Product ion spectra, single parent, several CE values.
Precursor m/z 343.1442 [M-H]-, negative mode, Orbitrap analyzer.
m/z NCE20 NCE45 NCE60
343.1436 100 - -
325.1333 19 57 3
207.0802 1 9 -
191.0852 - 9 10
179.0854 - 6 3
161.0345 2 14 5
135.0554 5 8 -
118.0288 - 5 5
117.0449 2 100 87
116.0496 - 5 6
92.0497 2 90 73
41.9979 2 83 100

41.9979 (CNO-) becomes the base peak at high energy, while 343.1436 (C22H19N2O2-) holds that role at low energy.
1. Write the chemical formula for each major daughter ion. 325.1333 C22H17N2O-, 191.0852 C15H11-, 161.0345 C8H5N2O2-, 117.0449 C7H5N2-, 92.0497 C6H6N-, 41.9979 CNO-
2. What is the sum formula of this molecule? C22H20N2O2
3. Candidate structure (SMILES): NC(=O)c1ccccc1NC(=O)c1ccccc1CCc1ccccc1
